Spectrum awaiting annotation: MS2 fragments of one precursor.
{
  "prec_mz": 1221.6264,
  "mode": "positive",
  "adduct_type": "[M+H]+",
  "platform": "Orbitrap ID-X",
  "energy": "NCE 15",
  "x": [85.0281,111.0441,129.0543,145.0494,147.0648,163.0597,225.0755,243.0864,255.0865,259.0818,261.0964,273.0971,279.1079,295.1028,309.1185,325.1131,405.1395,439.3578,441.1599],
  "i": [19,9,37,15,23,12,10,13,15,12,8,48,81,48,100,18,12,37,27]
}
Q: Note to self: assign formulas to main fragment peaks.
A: 309.1185 C12H21O9+; 279.1079 C11H19O8+; 273.0971 C12H17O7+
Q: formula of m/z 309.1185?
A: C12H21O9+
Q: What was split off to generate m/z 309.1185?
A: C47H76O17
Q: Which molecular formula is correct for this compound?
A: C59H96O26
Q: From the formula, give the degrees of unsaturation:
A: 12
Q: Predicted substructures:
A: ester, alcohol, glycoside
Q: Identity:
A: Ciwujianoside A1
Q: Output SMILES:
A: C1(OC2C(OC3CCC4(C)C(CCC5(C)C4CC=C4C6CC(C)(C)CCC6(C(=O)OC6OC(COC7OC(CO)C(OC8OC(C)C(O)C(O)C8O)C(O)C7O)C(O)C(O)C6O)CCC45C)C3(C)C)OCC(O)C2O)OC(CO)C(O)C(O)C1O
Q: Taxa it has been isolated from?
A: Eleutherococcus senticosus, Anemone flaccida, Caulophyllum thalictroides
